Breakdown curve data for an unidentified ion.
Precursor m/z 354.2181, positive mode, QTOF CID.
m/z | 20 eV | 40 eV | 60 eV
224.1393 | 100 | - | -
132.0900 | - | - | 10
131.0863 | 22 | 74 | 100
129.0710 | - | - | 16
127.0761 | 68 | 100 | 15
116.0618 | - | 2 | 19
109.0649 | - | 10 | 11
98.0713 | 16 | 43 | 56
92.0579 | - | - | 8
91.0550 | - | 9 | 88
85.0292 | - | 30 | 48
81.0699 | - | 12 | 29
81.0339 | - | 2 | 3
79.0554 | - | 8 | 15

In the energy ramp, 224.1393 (C11H18N3O2+) starts as the base peak and 131.0863 (C10H11+) ends as it.
ADDUCT: [M+H]+
FRAGMENTS: 224.1393 C11H18N3O2+; 131.0863 C10H11+; 129.0710 C10H9+; 127.0761 C7H11O2+; 116.0618 C9H8+; 109.0649 C7H9O+; 98.0713 C4H8N3+; 91.0550 C7H7+
FORMULA: C21H27N3O2
SMILES: Cc1cnn(C2CCCc3ccccc32)c1NC(=O)CCC1CCCO1
